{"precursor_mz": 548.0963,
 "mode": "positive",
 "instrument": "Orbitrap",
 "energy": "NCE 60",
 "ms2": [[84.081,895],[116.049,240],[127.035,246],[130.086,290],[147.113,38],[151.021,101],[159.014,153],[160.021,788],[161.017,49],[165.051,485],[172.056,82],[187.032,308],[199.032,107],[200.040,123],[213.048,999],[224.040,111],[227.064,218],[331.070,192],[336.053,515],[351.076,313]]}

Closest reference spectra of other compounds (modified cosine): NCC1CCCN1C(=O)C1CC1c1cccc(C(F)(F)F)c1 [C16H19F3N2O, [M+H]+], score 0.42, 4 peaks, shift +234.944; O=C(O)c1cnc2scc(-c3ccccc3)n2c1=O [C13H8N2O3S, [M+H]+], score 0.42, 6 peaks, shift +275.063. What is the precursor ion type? [M+H]+. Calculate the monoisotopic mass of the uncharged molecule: 547.0891. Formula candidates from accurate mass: C26H17F4NO8 (0.0 ppm), C23H20F2N5O5PS (-0.1 ppm), C22H22ClF3N3O6P (+0.6 ppm), C16H19Cl2F4N9O4 (+3.1 ppm); 329 CHNOPSFCl formulas within 5 ppm. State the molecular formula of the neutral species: C23H20F2N5O5PS. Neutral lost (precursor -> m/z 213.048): C11H12F2N3O5P. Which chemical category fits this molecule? Benzenoids > Benzene and substituted derivatives > Phenylpropanes. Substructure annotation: nitrile, phosphate, benzene ring, thiazole, aryl fluoride. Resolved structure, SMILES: CC(c1nc(-c2ccc(C#N)cc2)cs1)C(Cn1cncn1)(OCOP(=O)(O)O)c1ccc(F)cc1F. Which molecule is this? Fosravuconazole.
